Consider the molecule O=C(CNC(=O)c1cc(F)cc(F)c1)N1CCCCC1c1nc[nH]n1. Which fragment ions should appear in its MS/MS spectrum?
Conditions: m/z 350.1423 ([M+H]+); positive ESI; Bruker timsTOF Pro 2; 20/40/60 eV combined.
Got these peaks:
```text
153.114 ... 100
141.016 ... 51
84.081 ... 42
350.143 ... 11
113.020 ... 10
70.040 ... 5
170.042 ... 4
136.088 ... 3
198.036 ... 3
```
